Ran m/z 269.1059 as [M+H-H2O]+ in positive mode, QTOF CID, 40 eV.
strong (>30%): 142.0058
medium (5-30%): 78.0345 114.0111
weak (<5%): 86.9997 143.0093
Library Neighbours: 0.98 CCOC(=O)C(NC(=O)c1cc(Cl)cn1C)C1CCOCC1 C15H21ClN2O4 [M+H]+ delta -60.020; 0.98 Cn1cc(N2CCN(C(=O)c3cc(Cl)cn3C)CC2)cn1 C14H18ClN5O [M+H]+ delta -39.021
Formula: C13H19ClN2O3
Fragments: 142.0058 C6H5ClNO+; 114.0111 C5H5ClN+; 78.0345 C5H4N+
Rdbe: 5
Smiles: CCC(CC)(CNC(=O)c1cc(Cl)cn1C)C(=O)O
